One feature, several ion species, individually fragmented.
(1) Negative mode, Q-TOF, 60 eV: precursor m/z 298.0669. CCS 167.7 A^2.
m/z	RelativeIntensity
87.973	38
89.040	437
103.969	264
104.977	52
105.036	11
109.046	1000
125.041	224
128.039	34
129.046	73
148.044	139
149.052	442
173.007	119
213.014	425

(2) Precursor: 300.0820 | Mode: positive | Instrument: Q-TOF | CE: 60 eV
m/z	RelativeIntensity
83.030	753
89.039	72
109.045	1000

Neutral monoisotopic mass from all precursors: 299.0742 from 298.0669 as [M-H]-, 299.0747 from 300.0820 as [M+H]+.
What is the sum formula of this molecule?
C12H14FN3O3S
Peak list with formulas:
from the [M-H]- precursor, 109.046 C7H6F-, 89.040 C7H5-
Write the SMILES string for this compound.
Cc1ccc(S(=O)(=O)Nc2nnc(C(C)C)o2)cc1F
Substance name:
3-fluoro-4-methyl-N-[5-(propan-2-yl)-1,3,4-oxadiazol-2-yl]benzene-1-sulfonamide
